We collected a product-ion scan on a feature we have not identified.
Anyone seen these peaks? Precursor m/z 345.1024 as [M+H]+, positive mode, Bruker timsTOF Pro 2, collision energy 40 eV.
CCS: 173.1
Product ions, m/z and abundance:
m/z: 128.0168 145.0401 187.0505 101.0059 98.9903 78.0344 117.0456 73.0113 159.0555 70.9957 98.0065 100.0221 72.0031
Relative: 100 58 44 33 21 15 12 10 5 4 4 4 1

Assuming [M+H]+, subtracting the adduct gives 345.1024 - 1.0073 = 344.0951 Da for the neutral.
Searched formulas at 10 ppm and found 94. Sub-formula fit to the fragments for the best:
C13H17FN4O4S -1.0 ppm, 100%
C8H18ClFN8O2S +1.5 ppm, 100%
C16H16N4O3S +2.4 ppm, 100%
C14H21N2O4PS -2.4 ppm, 100%
Coverage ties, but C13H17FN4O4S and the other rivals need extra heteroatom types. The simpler C16H16N4O3S is right (+2.4 ppm; RDBE 11).
The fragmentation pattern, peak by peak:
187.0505 C10H7N2O2+, loss of C6H10N2OS
145.0401 C8H5N2O+, loss of C8H12N2O2S
128.0168 C5H6NOS+, loss of C11H11N3O2
98.9903 C4H3OS+, loss of C12H14N4O2
78.0344 C5H4N+, loss of C11H13N3O3S
Fragmentation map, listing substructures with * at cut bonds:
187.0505 *C(=O)c1c(-c2ccccn2)noc1C
145.0401 *c1onc(-c2ccccn2)c1*
128.0168 *Cc1csnc1OC
78.0344 *c1ccccn1
It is N-[(3-methoxy-1,2-thiazol-4-yl)methyl]-N,5-dimethyl-3-(pyridin-2-yl)-1,2-oxazole-4-carboxamide, C16H16N4O3S; SMILES string COc1nscc1CN(C)C(=O)c1c(-c2ccccn2)noc1C.
